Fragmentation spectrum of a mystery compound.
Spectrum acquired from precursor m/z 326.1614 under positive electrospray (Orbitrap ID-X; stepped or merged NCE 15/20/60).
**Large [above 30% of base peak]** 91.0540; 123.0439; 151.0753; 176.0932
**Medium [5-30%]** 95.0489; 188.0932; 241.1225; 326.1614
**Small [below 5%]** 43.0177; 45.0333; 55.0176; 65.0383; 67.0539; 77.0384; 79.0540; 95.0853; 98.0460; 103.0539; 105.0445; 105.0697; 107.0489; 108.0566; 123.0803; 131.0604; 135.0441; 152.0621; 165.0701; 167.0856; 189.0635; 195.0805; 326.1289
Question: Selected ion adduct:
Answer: [M+H]+
Question: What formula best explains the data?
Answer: C17H19N5O2
Question: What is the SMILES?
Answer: CCOc1cccc(CNc2nn[nH]n2)c1OCc1ccccc1
